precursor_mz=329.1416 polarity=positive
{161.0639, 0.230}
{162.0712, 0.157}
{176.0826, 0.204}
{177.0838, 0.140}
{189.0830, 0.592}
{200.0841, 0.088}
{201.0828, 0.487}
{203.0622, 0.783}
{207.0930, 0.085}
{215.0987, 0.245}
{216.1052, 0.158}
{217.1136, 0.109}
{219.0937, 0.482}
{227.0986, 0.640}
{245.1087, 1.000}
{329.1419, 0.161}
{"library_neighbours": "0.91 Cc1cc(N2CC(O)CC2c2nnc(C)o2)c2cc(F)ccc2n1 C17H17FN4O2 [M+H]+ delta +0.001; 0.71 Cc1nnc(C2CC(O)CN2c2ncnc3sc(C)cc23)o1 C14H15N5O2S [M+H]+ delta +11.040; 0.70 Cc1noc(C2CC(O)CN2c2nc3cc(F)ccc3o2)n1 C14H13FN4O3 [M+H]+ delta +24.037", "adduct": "[M+H]+", "formula": "C17H17FN4O2", "groups": "alcohol, benzene ring, pyridine, pyrrolidine, aryl fluoride", "smiles": "Cc1cc(N2CC(O)CC2c2nnc(C)o2)c2cccc(F)c2n1", "instrument": "Bruker timsTOF Pro 2", "collision_energy": "40 eV", "ccs": "175.4"}
